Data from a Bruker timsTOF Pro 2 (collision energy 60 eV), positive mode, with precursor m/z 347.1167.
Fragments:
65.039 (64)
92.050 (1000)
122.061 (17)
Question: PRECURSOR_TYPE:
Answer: [M+H]+
Question: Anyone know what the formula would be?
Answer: C18H19ClN2O3
Question: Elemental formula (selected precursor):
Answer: C18H20ClN2O3+
Question: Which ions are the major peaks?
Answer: 92.050 C6H6N+; 65.039 C5H5+
Question: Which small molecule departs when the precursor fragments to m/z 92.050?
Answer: C12H14ClNO3
Question: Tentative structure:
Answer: c1(OC2CCN(C(=O)c3ncc(C)cc3OC)C2)ccccc1Cl
